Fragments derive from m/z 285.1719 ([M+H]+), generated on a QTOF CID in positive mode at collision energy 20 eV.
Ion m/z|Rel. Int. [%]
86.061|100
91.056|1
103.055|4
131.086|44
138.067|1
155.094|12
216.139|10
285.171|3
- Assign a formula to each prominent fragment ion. 155.094 C6H11N4O+; 131.086 C10H11+; 86.061 C4H8NO+
- Loss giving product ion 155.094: C10H10
- Provide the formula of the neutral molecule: C16H20N4O
- How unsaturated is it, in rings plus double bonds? 9
- Detected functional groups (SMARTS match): amide; benzene ring
- What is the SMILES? O=C(CCCn1cncn1)NC1(c2ccccc2)CCC1
